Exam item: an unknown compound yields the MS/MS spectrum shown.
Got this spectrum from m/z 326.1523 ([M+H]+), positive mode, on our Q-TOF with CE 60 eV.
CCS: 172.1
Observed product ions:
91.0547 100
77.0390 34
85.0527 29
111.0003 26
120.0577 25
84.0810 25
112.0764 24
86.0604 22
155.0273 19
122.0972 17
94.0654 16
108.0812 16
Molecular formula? C17H24ClNO3
What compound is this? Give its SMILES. OC1CCCC1C1COCCN1CCOc1ccccc1Cl
